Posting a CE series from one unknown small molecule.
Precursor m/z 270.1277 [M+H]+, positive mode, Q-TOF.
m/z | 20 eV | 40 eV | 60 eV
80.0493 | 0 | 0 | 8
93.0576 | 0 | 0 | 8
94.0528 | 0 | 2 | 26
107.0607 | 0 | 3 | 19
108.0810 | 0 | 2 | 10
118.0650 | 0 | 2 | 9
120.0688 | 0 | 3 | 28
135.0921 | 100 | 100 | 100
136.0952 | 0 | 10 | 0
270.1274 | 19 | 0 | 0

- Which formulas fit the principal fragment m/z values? 135.0921 C8H11N2+, 120.0688 C7H8N2+, 107.0607 C6H7N2+, 94.0528 C5H6N2+
- From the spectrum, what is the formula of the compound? C12H19N3O2S
- Tentative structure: C1CCCn2cc(CN(C)S(=O)(=O)C3CC3)nc21
